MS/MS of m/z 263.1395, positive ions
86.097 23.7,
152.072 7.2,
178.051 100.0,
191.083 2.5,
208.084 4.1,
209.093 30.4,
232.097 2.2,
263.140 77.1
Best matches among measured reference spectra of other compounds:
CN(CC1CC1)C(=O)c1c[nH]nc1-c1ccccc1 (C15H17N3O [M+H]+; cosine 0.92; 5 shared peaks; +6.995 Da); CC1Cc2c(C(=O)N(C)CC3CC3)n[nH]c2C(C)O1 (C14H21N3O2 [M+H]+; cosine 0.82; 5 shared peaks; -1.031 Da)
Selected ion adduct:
[M+H]+
State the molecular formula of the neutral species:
C14H18N2O3
Any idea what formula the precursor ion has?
C14H19N2O3+
Assign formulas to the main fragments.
209.093 C10H13N2O3+, 178.051 C9H8NO3+, 86.097 C5H12N+
functional_groups:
amide; phenol; benzene ring
SMILES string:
CC(=O)Nc1ccc(O)c(C(=O)N(C)CC2CC2)c1
Which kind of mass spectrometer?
Bruker timsTOF Pro 2
Collision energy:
20 eV
CCS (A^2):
160.4
